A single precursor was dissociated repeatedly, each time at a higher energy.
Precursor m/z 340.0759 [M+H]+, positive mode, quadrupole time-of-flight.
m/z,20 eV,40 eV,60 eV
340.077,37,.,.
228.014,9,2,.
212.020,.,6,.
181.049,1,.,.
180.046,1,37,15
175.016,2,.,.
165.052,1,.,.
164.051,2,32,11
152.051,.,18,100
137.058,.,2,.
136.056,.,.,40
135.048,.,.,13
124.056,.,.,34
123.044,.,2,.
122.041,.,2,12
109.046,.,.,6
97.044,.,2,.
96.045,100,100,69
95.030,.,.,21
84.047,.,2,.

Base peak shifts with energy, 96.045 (C5H6NO+) first, then 152.051 (C8H7FNO+) at the top of the ramp.
Question: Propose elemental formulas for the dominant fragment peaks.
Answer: 164.051 C9H7FNO+; 152.051 C8H7FNO+; 136.056 C8H7FN+; 124.056 C7H7FN+; 122.041 C7H5FN+; 96.045 C5H6NO+; 95.030 C6H4F+
Question: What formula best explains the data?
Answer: C14H14FN3O4S
Question: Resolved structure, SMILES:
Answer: Cc1cnc(CNS(=O)(=O)c2cc3c(cc2F)NC(=O)CC3)o1
